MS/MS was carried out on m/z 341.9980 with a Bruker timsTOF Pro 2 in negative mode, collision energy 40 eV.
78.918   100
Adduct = [M-H]-
Neutral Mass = 343.0055
Formula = C13H14BrNO5
Fragments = 78.918 Br-
Groups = carboxylic acid; amide; benzene ring; aryl bromide
Smiles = O=C(O)c1cc(Br)cc(C(=O)NCC2COCCO2)c1
